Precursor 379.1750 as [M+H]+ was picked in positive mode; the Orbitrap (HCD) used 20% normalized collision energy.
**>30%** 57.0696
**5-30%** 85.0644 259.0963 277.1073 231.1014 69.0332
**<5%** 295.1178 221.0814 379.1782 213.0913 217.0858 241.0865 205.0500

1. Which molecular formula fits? C20H26O7
2. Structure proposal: C=C1C(=O)OC2C1CC(=O)C(C)C(O)(C(=O)C=CC)C2OC(=O)C(C)CC
